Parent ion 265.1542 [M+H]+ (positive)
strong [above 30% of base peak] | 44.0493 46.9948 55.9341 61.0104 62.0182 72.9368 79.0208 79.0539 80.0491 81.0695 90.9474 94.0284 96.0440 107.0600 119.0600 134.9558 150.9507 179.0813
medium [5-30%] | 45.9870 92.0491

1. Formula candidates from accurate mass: C12H22F2N2S (-1.0 ppm), C9H21ClN6O (+1.5 ppm), C14H20N2O3 (-1.8 ppm), C8H21N6O2P (+2.1 ppm), C7H20N8OS (-4.4 ppm); 7 CHNOPSFCl formulas within 5 ppm
2. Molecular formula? C14H20N2O3
3. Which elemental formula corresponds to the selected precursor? C14H21N2O3+
4. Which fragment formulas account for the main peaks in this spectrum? 119.0600 C7H7N2+; 107.0600 C6H7N2+; 94.0284 C5H4NO+; 81.0695 C6H9+; 44.0493 C2H6N+
5. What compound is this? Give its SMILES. COC(=O)c1cccc(N(C)CC2CCCC2O)n1
6. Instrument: Orbitrap ID-X
7. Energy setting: 60% (normalized)
